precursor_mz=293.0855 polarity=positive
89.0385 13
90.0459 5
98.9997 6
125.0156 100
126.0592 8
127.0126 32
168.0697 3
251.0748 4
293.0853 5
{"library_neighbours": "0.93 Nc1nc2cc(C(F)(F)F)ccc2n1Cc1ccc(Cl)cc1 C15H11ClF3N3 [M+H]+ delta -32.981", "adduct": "[M+H]+", "formula": "C15H14ClFN2O", "fragments": "251.0748 C13H13ClFN2+, 126.0592 C6H7FN2+, 125.0156 C7H6Cl+, 90.0459 C7H6+, 89.0385 C7H5+", "neutral_losses": "C2H2O (ketene) to 251.0748", "smiles": "CC(=O)Nc1cc(NCc2ccccc2Cl)ccc1F", "name": "N-(5-{[(2-chlorophenyl)methyl]amino}-2-fluorophenyl)acetamide", "instrument": "Bruker timsTOF Pro 2", "collision_energy": "20/40/60 eV combined", "ccs": "164.4"}
